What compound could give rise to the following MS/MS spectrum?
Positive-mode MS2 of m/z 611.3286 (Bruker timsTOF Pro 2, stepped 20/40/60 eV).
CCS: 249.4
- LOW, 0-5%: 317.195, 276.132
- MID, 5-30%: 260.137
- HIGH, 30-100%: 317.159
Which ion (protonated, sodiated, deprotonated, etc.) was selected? [2M+Na]+. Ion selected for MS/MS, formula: C28H44N8NaO6+. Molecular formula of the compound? C14H22N4O3. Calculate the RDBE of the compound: 6. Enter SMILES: Cc1nonc1CNC(=O)N1CCC(C2CCOCC2)C1.
